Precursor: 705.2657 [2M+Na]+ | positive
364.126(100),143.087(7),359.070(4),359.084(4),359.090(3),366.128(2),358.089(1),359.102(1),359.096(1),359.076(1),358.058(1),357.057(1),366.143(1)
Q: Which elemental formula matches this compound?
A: C18H19N3O4
Q: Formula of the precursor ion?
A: C36H38N6NaO8+
Q: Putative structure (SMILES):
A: CCN1C(=O)C(=O)N(CC(=O)N2CC=C(c3ccccc3)CC2)C1=O
Q: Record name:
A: 1-ethyl-3-[2-oxo-2-(4-phenyl-1,2,3,6-tetrahydropyridin-1-yl)ethyl]imidazolidine-2,4,5-trione
Q: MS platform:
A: Bruker timsTOF Pro 2
Q: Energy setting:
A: 60 eV
Q: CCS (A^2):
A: 255.3
